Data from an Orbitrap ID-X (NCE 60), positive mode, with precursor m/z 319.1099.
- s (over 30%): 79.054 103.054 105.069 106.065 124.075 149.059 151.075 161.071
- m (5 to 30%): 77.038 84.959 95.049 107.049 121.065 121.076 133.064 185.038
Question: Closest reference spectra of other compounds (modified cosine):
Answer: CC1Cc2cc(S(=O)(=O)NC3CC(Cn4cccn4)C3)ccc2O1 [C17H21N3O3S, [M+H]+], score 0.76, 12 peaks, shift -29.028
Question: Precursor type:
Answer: [M+H]+
Question: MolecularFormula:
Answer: C16H18N2O3S
Question: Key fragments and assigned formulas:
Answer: 133.064 C9H9O+; 121.076 C7H9N2+; 107.049 C7H7O+; 106.065 C7H8N+; 105.069 C8H9+; 103.054 C8H7+; 79.054 C6H7+; 77.038 C6H5+
Question: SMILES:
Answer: Cc1cccnc1CNS(=O)(=O)c1ccc2c(c1)CC(C)O2
